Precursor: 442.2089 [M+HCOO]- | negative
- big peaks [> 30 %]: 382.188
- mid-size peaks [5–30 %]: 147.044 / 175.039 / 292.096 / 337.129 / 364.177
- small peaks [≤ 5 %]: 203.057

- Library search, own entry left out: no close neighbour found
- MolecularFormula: C21H27N5O3
- Which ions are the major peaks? 382.188 C20H24N5O3-; 337.129 C18H17N4O3-; 147.044 C9H7O2-
- What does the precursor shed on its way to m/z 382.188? C2H4O2
- Candidate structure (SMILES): COc1cccc(CN(CCN(C)C)C(=O)c2cnc3c(cnn3C)c2OC)c1
- Instrument: Bruker timsTOF Pro 2
- Collision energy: 40 eV
- Collision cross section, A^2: 210.9
